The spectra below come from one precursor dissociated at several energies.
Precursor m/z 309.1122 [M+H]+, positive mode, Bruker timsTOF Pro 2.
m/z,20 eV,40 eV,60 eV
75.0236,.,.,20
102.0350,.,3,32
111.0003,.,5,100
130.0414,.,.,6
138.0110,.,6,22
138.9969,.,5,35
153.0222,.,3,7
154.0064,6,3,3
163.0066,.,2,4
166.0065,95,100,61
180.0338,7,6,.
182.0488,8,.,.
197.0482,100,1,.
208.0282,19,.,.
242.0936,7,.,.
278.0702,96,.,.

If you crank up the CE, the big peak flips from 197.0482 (C9H10ClN2O+) to 111.0003 (C6H4Cl+).
- Which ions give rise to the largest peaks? 278.0702 C13H13ClN3O2+, 208.0282 C9H7ClN3O+, 197.0482 C9H10ClN2O+, 166.0065 C8H5ClNO+, 138.9969 C7H4ClO+, 138.0110 C7H5ClN+, 111.0003 C6H4Cl+, 102.0350 C7H4N+
- Top-ranked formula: C14H17ClN4O2
- SMILES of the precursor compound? CNC(=O)c1ccc(Cl)cc1NCc1noc(C(C)C)n1
